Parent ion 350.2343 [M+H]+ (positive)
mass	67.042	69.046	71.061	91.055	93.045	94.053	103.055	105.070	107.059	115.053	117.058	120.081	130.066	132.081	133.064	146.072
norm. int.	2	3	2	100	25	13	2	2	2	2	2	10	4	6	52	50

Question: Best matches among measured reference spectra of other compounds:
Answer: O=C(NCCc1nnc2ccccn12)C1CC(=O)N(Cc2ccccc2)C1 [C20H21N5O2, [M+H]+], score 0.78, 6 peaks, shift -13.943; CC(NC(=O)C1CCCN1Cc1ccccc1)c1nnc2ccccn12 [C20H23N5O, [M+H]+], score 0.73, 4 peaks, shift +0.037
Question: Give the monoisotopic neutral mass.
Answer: 349.2266
Question: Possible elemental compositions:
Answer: C21H27N5 (+1.1 ppm), C20H32ClN3 (-4.2 ppm), C15H32ClN5O2 (+7.4 ppm), C17H33ClFN3O (-7.4 ppm), C21H32FNS (+8.8 ppm); 19 CHNOPSFCl formulas within 10 ppm
Question: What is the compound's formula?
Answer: C21H27N5
Question: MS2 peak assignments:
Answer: 146.072 C8H8N3+, 133.064 C7H7N3+, 91.055 C7H7+
Question: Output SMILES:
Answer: CC1(C)CC(NCCc2nnc3ccccn23)CN1Cc1ccccc1
Question: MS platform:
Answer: Bruker timsTOF Pro 2
Question: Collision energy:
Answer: 60 eV
Question: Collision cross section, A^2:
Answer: 181.0
